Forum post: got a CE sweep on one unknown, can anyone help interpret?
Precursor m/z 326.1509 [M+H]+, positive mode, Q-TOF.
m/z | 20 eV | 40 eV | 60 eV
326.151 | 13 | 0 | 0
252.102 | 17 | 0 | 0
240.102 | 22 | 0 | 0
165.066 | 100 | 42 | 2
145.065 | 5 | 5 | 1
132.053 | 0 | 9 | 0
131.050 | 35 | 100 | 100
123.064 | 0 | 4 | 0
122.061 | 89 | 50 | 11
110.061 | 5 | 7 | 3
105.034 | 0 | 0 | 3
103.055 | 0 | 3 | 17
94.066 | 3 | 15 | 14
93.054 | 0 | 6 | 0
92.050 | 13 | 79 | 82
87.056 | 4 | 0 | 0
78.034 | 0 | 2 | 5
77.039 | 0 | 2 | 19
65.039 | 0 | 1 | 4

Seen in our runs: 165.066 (C8H9N2O2+) tops the low-energy scan, 131.050 (C9H7O+) tops the high-energy scan.
1. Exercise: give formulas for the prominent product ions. 165.066 C8H9N2O2+, 131.050 C9H7O+, 122.061 C7H8NO+, 103.055 C8H7+, 94.066 C6H8N+, 92.050 C6H6N+, 77.039 C6H5+
2. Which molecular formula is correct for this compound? C18H19N3O3
3. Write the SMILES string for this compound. COc1ncccc1CNC(=O)N(C)Cc1cc2ccccc2o1
